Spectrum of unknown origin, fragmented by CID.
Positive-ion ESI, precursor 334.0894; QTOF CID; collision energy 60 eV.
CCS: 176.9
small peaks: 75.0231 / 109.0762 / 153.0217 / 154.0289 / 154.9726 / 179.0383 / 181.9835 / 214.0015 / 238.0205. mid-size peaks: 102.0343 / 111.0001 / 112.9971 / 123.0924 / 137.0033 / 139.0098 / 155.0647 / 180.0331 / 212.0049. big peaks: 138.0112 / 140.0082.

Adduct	[M+H]+
Neutral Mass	333.0815
Precursor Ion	C15H17ClN5S+
Fragments	212.0049 C8H7ClN3S+; 123.0924 C7H11N2+; 111.0001 C6H4Cl+
Formula	C15H16ClN5S
Rdbe	10
Groups	thioether, benzene ring, pyrazole, aryl chloride
Smiles	Cc1cc(C)n(CCSc2nnc(-c3ccc(Cl)cc3)[nH]2)n1
Name	3-(4-chlorophenyl)-5-{[2-(3,5-dimethyl-1H-pyrazol-1-yl)ethyl]sulfanyl}-4H-1,2,4-triazole
